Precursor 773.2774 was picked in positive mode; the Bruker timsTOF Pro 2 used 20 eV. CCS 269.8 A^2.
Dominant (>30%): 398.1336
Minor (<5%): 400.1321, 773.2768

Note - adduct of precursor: [2M+Na]+. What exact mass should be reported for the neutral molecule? 375.1439. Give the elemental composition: C19H25N3OS2. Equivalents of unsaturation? 9.
